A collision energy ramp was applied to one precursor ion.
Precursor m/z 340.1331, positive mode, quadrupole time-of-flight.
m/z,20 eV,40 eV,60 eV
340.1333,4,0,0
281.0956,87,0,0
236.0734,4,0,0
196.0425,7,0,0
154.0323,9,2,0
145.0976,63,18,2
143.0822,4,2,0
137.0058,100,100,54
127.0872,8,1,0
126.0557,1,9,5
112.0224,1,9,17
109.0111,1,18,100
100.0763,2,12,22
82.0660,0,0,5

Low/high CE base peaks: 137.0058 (C7H5OS+) / 109.0111 (C6H5S+).
Q: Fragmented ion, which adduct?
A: [M+H]+
Q: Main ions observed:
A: 281.0956 C13H17N2O3S+, 145.0976 C6H13N2O2+, 137.0058 C7H5OS+, 112.0224 C5H6NS+, 109.0111 C6H5S+, 100.0763 C5H10NO+
Q: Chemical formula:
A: C15H21N3O4S
Q: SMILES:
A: CC(=O)NC(CC(=O)N1CCCC(O)(C(N)=O)C1)c1cccs1
